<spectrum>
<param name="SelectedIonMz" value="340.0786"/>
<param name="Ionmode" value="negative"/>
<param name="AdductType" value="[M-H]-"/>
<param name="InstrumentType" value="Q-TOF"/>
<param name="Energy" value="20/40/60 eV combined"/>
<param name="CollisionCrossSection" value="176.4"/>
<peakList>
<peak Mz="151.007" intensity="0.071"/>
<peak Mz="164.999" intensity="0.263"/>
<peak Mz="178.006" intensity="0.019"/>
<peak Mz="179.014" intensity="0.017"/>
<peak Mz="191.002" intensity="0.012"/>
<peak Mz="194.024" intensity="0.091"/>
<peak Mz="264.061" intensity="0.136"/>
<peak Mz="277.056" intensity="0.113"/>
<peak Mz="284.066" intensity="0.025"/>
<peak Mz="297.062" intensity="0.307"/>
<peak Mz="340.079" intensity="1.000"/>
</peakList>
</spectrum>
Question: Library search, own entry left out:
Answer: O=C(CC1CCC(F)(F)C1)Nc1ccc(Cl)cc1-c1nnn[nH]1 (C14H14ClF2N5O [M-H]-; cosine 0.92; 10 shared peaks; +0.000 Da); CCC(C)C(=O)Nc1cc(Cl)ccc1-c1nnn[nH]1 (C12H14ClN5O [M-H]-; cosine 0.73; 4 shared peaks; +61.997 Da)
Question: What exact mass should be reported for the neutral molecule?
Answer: 341.0855
Question: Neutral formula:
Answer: C14H14ClF2N5O
Question: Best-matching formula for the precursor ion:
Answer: C14H13ClF2N5O-
Question: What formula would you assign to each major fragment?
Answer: 194.024 C7H5ClN5-
Question: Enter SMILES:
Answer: c1(NC(=O)CC2CCC(F)(F)C2)cc(Cl)ccc1-c1nnn[nH]1
